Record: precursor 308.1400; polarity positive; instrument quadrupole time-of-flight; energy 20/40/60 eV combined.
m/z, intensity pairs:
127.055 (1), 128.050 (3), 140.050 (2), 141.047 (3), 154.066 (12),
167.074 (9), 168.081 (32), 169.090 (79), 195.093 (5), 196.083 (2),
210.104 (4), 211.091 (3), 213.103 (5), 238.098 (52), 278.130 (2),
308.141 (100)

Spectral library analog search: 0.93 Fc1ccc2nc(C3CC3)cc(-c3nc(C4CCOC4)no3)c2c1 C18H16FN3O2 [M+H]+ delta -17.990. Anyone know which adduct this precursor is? [M+H]+. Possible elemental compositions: C12H22ClF4NO (+0.4 ppm), C9H19FN7O2P (+1.7 ppm), C18H17N3O2 (+2.1 ppm); 31 CHNOPSFCl formulas within 10 ppm. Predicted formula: C18H17N3O2. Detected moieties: benzene ring; pyridine. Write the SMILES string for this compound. c1ccc2c(-c3nc(C4CCOC4)no3)cc(C3CC3)nc2c1.
